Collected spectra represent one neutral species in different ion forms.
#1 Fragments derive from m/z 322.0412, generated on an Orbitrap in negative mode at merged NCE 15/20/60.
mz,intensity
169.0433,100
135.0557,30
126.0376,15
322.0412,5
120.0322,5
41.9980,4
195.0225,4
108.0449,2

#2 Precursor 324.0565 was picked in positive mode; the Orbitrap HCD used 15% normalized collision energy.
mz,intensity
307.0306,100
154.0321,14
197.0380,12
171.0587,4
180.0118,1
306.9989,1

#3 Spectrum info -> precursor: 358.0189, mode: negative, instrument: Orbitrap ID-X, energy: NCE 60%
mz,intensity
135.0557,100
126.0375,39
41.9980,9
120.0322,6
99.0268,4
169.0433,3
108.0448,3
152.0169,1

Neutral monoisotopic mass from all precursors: 323.0485 from 322.0412 as [M-H]-, 323.0492 from 324.0565 as [M+H]+, 323.0495 from 358.0189 as [M+Cl]-.
Question: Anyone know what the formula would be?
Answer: C14H14ClN3O2S
Question: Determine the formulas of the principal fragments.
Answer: from the [M+Cl]- precursor, 135.0557 C7H7N2O-, 41.9980 CNO-
Question: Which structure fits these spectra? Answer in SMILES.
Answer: Cc1sc(NC(=O)Nc2ccc(Cl)cc2)c(C(N)=O)c1C
Question: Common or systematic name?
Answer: 2-{[(4-chloroanilino)carbonyl]amino}-4,5-dimethylthiophene-3-carboxamide
